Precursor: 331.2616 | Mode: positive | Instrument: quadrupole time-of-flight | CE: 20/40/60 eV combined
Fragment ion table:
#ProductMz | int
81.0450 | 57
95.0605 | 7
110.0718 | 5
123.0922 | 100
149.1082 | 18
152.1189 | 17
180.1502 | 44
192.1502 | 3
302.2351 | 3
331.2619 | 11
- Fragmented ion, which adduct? [M+H]+
- Based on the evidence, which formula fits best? C18H30N6
- In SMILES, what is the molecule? CC(C)n1cc(CNCC2CCCN(C)C2c2ccnn2C)cn1
